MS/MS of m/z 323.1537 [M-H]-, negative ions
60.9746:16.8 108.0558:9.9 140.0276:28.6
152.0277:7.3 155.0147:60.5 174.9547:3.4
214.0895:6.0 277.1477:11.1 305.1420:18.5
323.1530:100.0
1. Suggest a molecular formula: C15H24N4O2S
2. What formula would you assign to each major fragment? 305.1420 C15H21N4OS-; 277.1477 C14H21N4S-; 214.0895 C10H16NO2S-; 152.0277 C6H6N3S-; 140.0276 C5H6N3S-; 108.0558 C5H6N3-; 60.9746 CHOS-
3. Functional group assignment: amide
4. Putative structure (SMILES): CC1CCCC(NC(=O)C[S+]([O-])c2n[nH]c(C3CC3)n2)C1C
5. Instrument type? Orbitrap ID-X
6. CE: 20% (normalized)
